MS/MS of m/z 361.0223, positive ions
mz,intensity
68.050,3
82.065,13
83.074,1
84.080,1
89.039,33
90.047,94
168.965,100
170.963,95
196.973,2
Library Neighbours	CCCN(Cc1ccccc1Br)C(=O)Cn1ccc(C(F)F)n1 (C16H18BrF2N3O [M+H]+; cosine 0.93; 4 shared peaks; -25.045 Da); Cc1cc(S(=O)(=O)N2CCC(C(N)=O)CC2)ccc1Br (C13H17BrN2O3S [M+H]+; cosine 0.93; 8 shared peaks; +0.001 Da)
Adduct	[M+H]+
Formula	C13H17BrN2O3S
Fragments	168.965 C7H6Br+; 90.047 C7H6+; 89.039 C7H5+; 82.065 C5H8N+
Smiles	Cc1ccc(Br)cc1S(=O)(=O)N1CCC(C(N)=O)CC1
Instrument	Bruker timsTOF Pro 2
Collision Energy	60 eV
Ccs	168.6
